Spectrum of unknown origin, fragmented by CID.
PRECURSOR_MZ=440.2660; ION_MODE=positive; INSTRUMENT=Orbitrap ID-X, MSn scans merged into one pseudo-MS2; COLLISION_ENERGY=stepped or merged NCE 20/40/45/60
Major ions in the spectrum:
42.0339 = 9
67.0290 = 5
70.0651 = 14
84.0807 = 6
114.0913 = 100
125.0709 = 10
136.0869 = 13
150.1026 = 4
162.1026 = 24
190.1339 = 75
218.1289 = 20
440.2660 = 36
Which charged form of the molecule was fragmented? [M+H]+
Assigned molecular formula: C24H33N5O3
Assigned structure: c1cccc(OCCN2CCOCC2)c1NC(=O)C1CCCN(c2nc(C)cc(C)n2)C1
Identified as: EiM08-38574
